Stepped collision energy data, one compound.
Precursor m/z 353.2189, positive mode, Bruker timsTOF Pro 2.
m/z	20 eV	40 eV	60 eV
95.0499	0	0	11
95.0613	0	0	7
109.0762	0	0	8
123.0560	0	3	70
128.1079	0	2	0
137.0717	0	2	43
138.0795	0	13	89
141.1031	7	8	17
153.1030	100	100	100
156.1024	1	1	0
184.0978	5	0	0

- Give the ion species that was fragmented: [M+H]+
- MS2 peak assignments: 153.1030 C8H13N2O+, 141.1031 C7H13N2O+, 138.0795 C7H10N2O+, 137.0717 C7H9N2O+, 123.0560 C6H7N2O+, 95.0499 C6H7O+
- Which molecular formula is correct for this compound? C17H28N4O4
- Structure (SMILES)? CCc1nn(C)c(OC)c1CNC(=O)CN1CCCCC(OC)C1=O
